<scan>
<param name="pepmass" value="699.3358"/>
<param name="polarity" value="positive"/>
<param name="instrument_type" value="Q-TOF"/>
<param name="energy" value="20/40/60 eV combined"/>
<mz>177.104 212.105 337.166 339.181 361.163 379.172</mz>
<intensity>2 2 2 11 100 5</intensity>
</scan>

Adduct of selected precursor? [2M+Na]+. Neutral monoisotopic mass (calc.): 338.1743. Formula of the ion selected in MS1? C38H44N8NaO4+. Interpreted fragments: 361.163 C19H22N4NaO2+. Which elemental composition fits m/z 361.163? C19H22N4NaO2+. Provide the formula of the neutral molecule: C19H22N4O2. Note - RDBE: 11. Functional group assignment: amide, benzene ring, indole, pyrazole. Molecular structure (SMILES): Cn1cc(CC(=O)Nc2cc(C3CCOCC3)[nH]n2)c2ccccc21. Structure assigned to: 2-(1-methyl-1H-indol-3-yl)-N-[5-(oxan-4-yl)-1H-pyrazol-3-yl]acetamide.
